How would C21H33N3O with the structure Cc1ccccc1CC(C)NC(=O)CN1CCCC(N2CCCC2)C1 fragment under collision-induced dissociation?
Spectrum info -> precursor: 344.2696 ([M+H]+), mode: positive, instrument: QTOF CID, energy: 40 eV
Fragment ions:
**Intense (30-100%)** 96.0812 [C6H10N+], 273.1972 [C17H25N2O+]
**Moderate (5-30%)** 105.0701 [C8H9+], 112.0761 [C6H10NO+], 124.0760 [C7H10NO+], 133.1016 [C10H13+], 243.1858 [C16H23N2+]
**Faint (0-5%)** 98.0968 [C6H12N+]
Collision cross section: 180.5
